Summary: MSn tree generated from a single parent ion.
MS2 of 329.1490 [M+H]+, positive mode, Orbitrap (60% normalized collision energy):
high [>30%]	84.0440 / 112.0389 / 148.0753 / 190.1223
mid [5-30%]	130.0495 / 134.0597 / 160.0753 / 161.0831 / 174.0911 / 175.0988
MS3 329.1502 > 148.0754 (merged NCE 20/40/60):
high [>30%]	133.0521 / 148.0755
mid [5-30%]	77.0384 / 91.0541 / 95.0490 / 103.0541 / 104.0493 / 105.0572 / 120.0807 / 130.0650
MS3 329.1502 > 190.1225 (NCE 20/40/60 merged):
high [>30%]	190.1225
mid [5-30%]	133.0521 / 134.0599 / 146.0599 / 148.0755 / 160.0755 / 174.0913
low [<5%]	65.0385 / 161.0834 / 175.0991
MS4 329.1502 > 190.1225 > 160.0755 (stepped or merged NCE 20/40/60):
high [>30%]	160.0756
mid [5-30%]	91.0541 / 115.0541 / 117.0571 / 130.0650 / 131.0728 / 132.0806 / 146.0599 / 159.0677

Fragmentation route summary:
C18H21N2O4+ -(C9H11NO3)-> C9H10NO+
C18H21N2O4+ -(C6H5NO3)-> C12H16NO+ -(C2H6)-> C10H10NO+
Q: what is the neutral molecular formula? C18H20N2O4. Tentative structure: CC1=CC(C)(C)Nc2ccc(OC(=O)CN3C(=O)CCC3=O)cc21.
